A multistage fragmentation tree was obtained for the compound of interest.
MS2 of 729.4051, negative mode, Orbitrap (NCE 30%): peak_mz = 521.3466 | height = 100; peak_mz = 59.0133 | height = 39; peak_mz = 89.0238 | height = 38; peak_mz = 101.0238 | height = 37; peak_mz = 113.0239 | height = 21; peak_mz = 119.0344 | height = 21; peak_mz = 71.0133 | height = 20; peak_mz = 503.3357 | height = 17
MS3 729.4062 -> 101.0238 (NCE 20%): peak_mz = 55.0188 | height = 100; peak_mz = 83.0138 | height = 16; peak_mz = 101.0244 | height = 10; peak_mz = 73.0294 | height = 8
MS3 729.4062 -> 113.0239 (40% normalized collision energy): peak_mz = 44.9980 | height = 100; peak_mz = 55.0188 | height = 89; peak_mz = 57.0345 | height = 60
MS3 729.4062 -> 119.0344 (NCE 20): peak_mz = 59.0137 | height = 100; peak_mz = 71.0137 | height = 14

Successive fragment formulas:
C37H61O14- -(C33H56O11)-> C4H5O3-
C37H61O14- -(C32H56O11)-> C5H5O3-
C37H61O14- -(C33H54O10)-> C4H7O4-
Adduct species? [M+HCOO]-
Formula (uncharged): C36H60O12
State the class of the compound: Lipids and lipid-like molecules > Prenol lipids > Terpene glycosides
In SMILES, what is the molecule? CC(CC(O)C(O)C(C)(C)O)C1CCC2(C)C3CCC4C(C)(C(=O)OC5OC(CO)C(O)C(O)C5O)C(O)CC(O)C45CC35CCC12C
